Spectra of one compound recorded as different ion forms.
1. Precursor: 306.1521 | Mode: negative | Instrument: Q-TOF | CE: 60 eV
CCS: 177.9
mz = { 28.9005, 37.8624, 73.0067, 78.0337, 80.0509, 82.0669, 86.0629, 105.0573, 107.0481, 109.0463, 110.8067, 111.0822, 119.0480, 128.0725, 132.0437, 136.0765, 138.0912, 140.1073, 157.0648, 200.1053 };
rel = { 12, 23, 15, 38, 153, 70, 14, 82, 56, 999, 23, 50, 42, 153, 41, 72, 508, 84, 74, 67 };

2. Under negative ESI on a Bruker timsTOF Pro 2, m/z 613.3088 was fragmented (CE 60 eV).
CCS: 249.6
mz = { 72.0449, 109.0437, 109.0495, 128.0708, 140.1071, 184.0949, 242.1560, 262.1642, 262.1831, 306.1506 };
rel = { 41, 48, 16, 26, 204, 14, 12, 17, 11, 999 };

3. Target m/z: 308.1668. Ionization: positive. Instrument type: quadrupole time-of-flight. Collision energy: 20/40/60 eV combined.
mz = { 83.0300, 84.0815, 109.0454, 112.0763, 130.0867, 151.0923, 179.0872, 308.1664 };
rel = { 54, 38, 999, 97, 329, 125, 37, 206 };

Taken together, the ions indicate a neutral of 307.1594 from 306.1521 as [M-H]-, 307.1580 from 613.3088 as [2M-H]-, 307.1595 from 308.1668 as [M+H]+.
formula	C17H22FNO3
fragments	from the [2M-H]- precursor, 306.1506 C17H21FNO3-, 140.1071 C8H14NO-, 72.0449 C3H6NO-
smiles	CC(CCc1ccccc1F)C(=O)N1CCC(C(=O)O)CC1
name	1-[4-(2-fluorophenyl)-2-methylbutanoyl]piperidine-4-carboxylic acid
